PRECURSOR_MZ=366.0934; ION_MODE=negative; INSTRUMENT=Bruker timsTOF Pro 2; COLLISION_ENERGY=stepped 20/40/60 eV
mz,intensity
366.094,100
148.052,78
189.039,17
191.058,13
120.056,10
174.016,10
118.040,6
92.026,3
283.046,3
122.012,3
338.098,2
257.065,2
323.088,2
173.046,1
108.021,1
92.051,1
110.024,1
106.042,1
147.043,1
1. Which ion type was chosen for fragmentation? [M-H]-
2. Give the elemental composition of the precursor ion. C14H11F3N7O2-
3. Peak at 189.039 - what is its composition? C6H4F3N4-
4. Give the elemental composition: C14H12F3N7O2
5. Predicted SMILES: Cn1cc(-c2noc(C3CC(=O)N(c4cn[nH]c4)C3)n2)c(C(F)(F)F)n1
